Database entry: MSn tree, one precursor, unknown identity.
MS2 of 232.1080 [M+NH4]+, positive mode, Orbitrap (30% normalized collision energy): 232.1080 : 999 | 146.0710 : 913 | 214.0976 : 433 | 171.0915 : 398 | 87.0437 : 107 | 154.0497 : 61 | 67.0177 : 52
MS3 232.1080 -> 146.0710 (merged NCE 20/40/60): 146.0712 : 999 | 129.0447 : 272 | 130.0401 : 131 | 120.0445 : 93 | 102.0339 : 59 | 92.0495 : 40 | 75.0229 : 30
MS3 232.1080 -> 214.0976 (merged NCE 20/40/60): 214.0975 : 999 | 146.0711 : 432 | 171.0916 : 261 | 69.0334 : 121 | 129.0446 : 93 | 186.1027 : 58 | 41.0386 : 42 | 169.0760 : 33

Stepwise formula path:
C12H14N3O2+ -(H2O)-> C12H12N3O+
Top-ranked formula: C12H10N2O2. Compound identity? 4-[(pyridin-3-yl)amino]benzoic acid. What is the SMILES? O=C(O)c1ccc(Nc2cccnc2)cc1.
